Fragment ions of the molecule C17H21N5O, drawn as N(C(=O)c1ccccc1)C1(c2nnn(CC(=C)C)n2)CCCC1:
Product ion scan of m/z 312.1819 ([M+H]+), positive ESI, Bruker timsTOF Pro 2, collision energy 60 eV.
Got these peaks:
MAJOR (30-100%): m/z 77.039, 105.034
MODERATE (5-30%): m/z 79.055, 91.055
MINOR (0-5%): m/z 81.070, 93.070, 94.066, 105.070
CCS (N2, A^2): 176.1
